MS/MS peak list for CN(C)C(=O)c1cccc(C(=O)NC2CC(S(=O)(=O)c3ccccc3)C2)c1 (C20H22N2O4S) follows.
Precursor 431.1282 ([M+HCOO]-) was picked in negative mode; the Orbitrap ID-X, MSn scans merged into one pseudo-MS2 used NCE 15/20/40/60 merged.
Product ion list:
               Peak                 m/z  relative abundance
===========================================================
                  1             44.9977                  20
                  2             63.9623                  34
                  3             93.0345                   5
                  4            141.0013                 100
                  5            385.1228                  70
